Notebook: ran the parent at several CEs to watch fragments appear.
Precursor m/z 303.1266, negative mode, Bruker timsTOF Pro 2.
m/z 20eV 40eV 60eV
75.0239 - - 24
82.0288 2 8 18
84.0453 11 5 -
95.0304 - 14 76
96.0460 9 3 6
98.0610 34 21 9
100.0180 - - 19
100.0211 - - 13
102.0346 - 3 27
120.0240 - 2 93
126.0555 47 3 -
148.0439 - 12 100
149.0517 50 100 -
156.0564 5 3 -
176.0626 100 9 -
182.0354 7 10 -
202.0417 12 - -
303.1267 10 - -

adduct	[M-H]-
formula	C15H17FN4O2
smiles	c1(NC(=O)NCC2CC(O)C2)cnn(-c2ccccc2F)c1
